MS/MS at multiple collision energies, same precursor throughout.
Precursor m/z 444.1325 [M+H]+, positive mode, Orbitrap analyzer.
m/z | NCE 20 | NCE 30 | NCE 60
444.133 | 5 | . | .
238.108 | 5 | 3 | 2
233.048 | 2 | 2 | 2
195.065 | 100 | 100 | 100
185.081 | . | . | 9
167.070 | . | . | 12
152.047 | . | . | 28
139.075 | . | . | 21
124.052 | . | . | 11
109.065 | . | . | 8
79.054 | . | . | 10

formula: C22H22ClN3O5
smiles: COc1cc(C(=O)NCCn2nc(-c3ccc(Cl)cc3)ccc2=O)cc(OC)c1OC
